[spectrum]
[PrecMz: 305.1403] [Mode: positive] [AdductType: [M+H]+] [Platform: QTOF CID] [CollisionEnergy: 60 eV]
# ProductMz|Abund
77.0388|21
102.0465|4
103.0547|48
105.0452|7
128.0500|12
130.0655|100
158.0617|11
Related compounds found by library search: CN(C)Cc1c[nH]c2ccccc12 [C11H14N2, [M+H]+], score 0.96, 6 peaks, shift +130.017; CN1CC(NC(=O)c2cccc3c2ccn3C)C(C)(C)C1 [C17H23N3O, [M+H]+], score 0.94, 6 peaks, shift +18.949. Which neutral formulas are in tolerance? C18H16N4O (+2.0 ppm), C13H16F4N4 (+6.3 ppm), C10H23ClF2N4S (+9.9 ppm); 35 CHNOPSFCl formulas within 10 ppm. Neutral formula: C18H16N4O. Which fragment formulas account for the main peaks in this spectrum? 130.0655 C9H8N+; 128.0500 C9H6N+; 77.0388 C6H5+. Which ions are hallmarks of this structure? 77.0388 = phenyl. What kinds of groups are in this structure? amide, benzene ring, pyridine, indole, imidazole. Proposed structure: Cn1ccc2c(C(=O)NCc3cn4ccccc4n3)cccc21.
